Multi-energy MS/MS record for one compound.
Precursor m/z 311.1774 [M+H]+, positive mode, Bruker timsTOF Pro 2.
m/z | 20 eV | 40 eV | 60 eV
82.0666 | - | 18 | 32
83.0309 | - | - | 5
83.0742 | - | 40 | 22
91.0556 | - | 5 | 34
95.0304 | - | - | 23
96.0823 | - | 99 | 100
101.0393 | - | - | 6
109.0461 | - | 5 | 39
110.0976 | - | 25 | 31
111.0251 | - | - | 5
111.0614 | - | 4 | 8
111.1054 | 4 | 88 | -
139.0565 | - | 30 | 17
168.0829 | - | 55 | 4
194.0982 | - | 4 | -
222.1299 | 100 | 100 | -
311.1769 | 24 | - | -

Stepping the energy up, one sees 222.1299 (C13H17FNO+) lose its lead to 96.0823 (C6H10N+).
{"formula": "C16H23FN2O3", "smiles": "CN(CC(=O)O)C1CCN(CCOc2ccccc2F)CC1"}
